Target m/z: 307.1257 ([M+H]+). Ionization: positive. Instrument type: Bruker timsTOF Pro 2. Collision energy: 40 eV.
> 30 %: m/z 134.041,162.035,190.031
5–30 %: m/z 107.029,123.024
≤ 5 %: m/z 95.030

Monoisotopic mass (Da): 306.1180. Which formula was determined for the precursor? C16H17F2N2O2+. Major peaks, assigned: 190.031 C10H5FNO2+, 162.035 C9H5FNO+, 134.041 C8H5FN+. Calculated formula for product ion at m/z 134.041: C8H5FN+. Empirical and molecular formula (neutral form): C16H16F2N2O2. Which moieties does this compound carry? amide; benzene ring; piperidine; aryl fluoride. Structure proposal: CC1CCN(C(=O)c2ncoc2-c2ccccc2F)CC1F.
